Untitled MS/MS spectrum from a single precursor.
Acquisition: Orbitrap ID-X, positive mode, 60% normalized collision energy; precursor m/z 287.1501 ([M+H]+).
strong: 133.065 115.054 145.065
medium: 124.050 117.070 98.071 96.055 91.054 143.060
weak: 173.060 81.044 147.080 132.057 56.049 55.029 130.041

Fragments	145.065 C10H9O+, 133.065 C9H9O+, 115.054 C9H7+
Formula	C15H18N4O2
Smiles	COc1cccc2c1CCC2(N)C(=O)Nc1ccn(C)n1
